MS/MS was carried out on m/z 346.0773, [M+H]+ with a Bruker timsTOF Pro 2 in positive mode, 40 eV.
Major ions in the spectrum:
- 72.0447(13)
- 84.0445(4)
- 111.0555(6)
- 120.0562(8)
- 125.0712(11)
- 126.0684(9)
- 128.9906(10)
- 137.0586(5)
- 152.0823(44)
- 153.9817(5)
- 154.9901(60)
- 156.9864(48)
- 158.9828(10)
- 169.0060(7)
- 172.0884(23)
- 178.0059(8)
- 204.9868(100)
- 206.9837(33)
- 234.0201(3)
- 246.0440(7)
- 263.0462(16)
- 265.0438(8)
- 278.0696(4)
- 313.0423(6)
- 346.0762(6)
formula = C14H14ClF2N3O3
smiles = Clc1ccc(OC(F)F)c(C(=O)Nc2c(C)nn(C)c2OC)c1
